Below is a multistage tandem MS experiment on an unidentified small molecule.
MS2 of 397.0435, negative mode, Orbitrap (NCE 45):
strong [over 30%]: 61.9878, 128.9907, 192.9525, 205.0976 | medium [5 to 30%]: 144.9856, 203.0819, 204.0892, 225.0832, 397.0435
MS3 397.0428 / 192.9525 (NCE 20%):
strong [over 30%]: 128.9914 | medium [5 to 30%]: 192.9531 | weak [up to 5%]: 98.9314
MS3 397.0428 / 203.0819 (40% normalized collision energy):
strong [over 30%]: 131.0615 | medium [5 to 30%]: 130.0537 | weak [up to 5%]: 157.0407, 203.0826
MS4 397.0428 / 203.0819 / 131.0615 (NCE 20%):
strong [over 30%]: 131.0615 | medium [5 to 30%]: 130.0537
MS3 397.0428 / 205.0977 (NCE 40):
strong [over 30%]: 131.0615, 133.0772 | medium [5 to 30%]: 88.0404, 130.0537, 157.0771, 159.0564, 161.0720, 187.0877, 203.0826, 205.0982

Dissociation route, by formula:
C17H15ClFN2O4S-, minus C6H4ClFO2S gives C11H11N2O2-, minus C3H4O2 gives C8H7N2-
C17H15ClFN2O4S-, minus C6H2ClFO2S gives C11H13N2O2-
Note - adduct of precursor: [M-H]-. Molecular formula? C17H16ClFN2O4S. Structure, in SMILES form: COCC(=O)N1CCc2c(NS(=O)(=O)c3cc(F)ccc3Cl)cccc21.
